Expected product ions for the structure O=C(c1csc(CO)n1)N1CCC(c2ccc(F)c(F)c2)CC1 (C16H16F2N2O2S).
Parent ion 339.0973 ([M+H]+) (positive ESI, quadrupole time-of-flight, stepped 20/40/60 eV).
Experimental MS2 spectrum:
83.991  9%, 111.986  7%, 114.001  11%, 126.001  3%, 141.996  100%, 160.007  3%, 321.087  6%, 339.098  80%
CCS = 179.6
